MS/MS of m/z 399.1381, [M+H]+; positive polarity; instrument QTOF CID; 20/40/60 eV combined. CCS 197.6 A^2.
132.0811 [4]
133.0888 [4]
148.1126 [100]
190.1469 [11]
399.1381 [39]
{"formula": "C21H22N2O4S", "smiles": "Cc1ccc(N2CCN(S(=O)(=O)c3ccc4oc(=O)ccc4c3)CC2)c(C)c1"}
